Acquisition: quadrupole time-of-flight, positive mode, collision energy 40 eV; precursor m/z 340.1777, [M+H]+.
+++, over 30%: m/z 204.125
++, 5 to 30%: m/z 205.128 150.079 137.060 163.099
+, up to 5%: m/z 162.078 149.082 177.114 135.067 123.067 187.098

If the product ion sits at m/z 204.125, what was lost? C8H8O2
What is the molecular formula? C18H21N5O2
rdbe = 11
Give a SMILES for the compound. COc1ccc2c(c1)OC(C)(C)CN(c1ncnc3c1cnn3C)C2
